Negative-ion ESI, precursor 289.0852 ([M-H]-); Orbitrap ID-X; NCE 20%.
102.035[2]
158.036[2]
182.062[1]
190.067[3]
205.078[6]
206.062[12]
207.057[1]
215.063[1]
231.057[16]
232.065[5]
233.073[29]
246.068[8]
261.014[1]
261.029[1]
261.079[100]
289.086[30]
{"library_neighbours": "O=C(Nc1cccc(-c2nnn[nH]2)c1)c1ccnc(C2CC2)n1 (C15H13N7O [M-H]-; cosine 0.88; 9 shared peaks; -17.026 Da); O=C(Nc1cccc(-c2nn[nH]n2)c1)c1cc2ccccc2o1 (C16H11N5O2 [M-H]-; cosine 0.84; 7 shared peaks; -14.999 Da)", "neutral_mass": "290.0916", "candidate_formulas": "C13H19ClO5 (+1.3 ppm), C10H21F2O3PS (+2.6 ppm), C15H10N6O (+3.0 ppm), C7H14F4N6S (-4.1 ppm), C15H18N2S2 (+4.6 ppm); 28 CHNOPSFCl formulas within 5 ppm", "formula": "C15H10N6O", "precursor_ion": "C15H9N6O-", "fragments": "206.062 C14H8NO-; 205.078 C14H9N2-", "smiles": "N#Cc1cccc(C(=O)Nc2cccc(-c3nn[nH]n3)c2)c1"}
